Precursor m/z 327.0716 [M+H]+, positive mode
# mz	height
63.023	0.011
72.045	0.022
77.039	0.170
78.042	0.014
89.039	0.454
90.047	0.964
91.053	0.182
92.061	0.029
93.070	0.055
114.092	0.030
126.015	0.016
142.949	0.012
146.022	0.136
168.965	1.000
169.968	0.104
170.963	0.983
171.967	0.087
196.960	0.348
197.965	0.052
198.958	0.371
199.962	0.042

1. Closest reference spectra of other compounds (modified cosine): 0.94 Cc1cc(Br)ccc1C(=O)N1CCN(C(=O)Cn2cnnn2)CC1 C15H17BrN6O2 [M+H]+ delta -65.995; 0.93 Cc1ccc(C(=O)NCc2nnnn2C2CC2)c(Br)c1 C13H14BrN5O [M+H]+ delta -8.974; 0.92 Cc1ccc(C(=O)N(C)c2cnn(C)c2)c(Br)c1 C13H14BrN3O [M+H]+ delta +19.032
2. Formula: C14H19BrN2O2
3. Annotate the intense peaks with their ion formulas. 196.960 C8H6BrO+; 168.965 C7H6Br+; 90.047 C7H6+; 89.039 C7H5+; 77.039 C6H5+
4. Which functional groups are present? amide, benzene ring, aryl bromide
5. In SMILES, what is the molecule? C(=O)(NCCC(=O)NCCC)c1cc(C)cc(Br)c1
6. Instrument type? Bruker timsTOF Pro 2
7. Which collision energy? 60 eV
8. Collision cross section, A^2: 175.8
